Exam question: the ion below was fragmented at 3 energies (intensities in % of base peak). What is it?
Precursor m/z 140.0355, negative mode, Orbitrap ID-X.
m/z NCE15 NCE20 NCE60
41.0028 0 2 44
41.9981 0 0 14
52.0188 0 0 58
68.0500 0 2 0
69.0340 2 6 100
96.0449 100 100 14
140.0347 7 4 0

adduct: [M-H]-
formula: C6H7NO3
smiles: CCc1ncoc1C(=O)O
name: 4-ETHYL-1,3-OXAZOLE-5-CARBOXYLIC ACID
